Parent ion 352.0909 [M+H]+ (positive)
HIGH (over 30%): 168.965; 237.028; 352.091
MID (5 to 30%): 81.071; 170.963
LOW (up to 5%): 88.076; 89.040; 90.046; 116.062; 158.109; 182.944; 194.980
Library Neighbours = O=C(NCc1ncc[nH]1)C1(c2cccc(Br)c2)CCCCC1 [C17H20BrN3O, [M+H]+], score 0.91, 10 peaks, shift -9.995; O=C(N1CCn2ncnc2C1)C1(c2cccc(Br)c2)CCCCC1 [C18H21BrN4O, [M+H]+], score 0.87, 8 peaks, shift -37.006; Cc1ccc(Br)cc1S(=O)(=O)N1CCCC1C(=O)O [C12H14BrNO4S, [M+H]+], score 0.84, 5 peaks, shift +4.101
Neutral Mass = 351.0834
Formula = C17H22BrNO2
Smiles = N1(C(=O)C2(c3cccc(Br)c3)CCCCC2)CC(CO)C1
Instrument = Bruker timsTOF Pro 2
Collision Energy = stepped 20/40/60 eV
Ccs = 250.6
